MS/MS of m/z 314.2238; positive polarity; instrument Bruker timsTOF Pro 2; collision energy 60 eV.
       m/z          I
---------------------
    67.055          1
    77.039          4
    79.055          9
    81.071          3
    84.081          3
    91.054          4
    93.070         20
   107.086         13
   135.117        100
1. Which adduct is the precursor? [M+H]+
2. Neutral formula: C19H27N3O
3. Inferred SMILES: O=C(C1C2CC3CC(C2)CC1C3)N1CCC(n2ccnc2)CC1
4. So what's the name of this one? 1-(adamantane-2-carbonyl)-4-(1H-imidazol-1-yl)piperidine
